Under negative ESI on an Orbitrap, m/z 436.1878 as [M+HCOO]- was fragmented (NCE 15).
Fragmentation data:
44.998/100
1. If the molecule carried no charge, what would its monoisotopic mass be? 391.1896
2. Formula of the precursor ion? C24H26N3O5-
3. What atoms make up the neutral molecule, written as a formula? C23H25N3O3
4. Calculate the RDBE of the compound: 13
5. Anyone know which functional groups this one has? amide; alcohol; methoxy; benzene ring; pyridine; piperidine
6. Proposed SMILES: COc1ccc2cc(C(=O)N3CCC(O)(Cc4ccncc4)CC3)c(C)nc2c1
